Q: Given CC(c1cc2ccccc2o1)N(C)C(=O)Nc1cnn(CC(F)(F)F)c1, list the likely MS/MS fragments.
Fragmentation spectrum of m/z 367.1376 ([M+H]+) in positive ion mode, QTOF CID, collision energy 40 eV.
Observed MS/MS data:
Abundant (> 30 %)	145.066
Less abundant (5–30 %)	115.055; 117.071; 192.039
Low abundance (≤ 5 %)	91.055; 166.059; 223.081
CCS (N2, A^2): 183.4
